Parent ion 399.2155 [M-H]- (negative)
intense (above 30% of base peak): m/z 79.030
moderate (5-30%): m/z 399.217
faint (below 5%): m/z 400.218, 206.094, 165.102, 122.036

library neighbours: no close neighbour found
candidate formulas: C20H28N6O3 (+1.2 ppm), C12H32N8O5S (+2.8 ppm), C20H30F6O (+6.7 ppm), C17H29F5N4O (-8.4 ppm); 74 CHNOPSFCl formulas within 10 ppm
formula: C20H28N6O3
groups: amide, lactam, methoxy, pyrazole
smiles: N(CC1CC(=O)N(C(C)(C)C)C1c1cnn(CCOC)c1)C(=O)c1ccnnc1
instrument: Bruker timsTOF Pro 2
collision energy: 40 eV
ccs: 199.0
